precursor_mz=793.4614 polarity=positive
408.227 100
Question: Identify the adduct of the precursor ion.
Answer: [2M+Na]+
Question: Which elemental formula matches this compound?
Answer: C22H31N3O3
Question: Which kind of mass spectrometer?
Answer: Bruker timsTOF Pro 2
Question: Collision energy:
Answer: 40 eV
Question: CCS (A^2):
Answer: 281.7
